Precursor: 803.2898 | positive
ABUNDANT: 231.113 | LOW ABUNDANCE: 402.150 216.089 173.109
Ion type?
[2M+H]+
Chemical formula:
C20H23N3O4S
Functional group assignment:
methoxy, sulfonamide, benzene ring, imidazole
Proposed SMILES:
COc1cc(OC)cc(C(NS(=O)(=O)Cc2ccccc2)c2nccn2C)c1
Instrument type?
Bruker timsTOF Pro 2
Which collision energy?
60 eV
CCS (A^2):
271.5
